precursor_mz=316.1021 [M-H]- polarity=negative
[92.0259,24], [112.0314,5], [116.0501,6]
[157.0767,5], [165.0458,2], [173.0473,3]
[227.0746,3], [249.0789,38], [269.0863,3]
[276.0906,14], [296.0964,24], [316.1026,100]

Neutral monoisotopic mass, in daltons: 317.1088
State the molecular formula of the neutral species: C15H13F2N5O
Which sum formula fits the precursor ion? C15H12F2N5O-
What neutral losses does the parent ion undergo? FH (hydrogen fluoride) to 296.0964
Structural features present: amide; benzene ring; pyrazole
Identify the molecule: N-[1-(difluoromethyl)-1H-pyrazol-4-yl]-3-methyl-1-phenyl-1H-pyrazole-4-carboxamide
Compound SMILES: Cc1nn(-c2ccccc2)cc1C(=O)Nc1cnn(C(F)F)c1
Instrument: Bruker timsTOF Pro 2
CE: 20/40/60 eV combined
Collision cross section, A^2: 176.3
